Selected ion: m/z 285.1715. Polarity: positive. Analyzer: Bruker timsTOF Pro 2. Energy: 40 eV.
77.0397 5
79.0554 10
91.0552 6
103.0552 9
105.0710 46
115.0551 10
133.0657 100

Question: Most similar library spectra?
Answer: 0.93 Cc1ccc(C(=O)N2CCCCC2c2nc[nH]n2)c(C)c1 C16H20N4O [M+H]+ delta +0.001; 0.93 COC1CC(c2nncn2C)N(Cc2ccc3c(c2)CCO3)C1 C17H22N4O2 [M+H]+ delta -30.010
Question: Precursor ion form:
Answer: [M+H]+
Question: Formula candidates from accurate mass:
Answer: C16H20N4O (+1.8 ppm), C12H25FO6 (+2.5 ppm), C10H22F2N4O3 (-6.2 ppm); 16 CHNOPSFCl formulas within 10 ppm
Question: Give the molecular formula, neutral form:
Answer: C16H20N4O
Question: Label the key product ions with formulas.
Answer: 133.0657 C9H9O+, 115.0551 C9H7+, 105.0710 C8H9+, 103.0552 C8H7+, 79.0554 C6H7+
Question: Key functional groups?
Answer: amide; benzene ring; piperidine
Question: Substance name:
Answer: 1-(2-ethylbenzoyl)-4-(1H-1,2,3-triazol-1-yl)piperidine
Question: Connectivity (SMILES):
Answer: c1ccc(CC)c(C(=O)N2CCC(n3ccnn3)CC2)c1
